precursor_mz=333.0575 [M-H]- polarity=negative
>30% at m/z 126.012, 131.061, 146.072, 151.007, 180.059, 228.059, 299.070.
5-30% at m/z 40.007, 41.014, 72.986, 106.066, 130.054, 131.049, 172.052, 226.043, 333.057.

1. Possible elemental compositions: C15H15ClN4OS (-2.2 ppm), C18H13F3OS (+2.6 ppm), C12H18N2O5S2 (-2.8 ppm), C8H6F4N10O (-4.3 ppm); 51 CHNOPSFCl formulas within 5 ppm
2. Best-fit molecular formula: C15H15ClN4OS
3. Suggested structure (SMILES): Cc1ccc(NC(=S)NNC(=O)Nc2ccc(Cl)cc2)cc1
4. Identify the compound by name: N-(4-chlorophenyl)-2-(4-toluidinocarbothioyl)hydrazinecarboxamide
5. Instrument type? Orbitrap ID-X, MSn scans merged into one pseudo-MS2
6. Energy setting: NCE 15/20/40/60 merged
